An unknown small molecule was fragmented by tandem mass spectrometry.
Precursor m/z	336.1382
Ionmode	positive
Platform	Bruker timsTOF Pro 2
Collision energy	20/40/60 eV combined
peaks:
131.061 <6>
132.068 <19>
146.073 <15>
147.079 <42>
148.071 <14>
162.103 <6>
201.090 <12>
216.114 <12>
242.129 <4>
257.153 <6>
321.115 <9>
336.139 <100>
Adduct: [M+H]+
Formula: C16H21N3O3S
Smiles: c1(-c2ccc(N(C)C)cc2)noc(CC2(CS(C)(=O)=O)CC2)n1
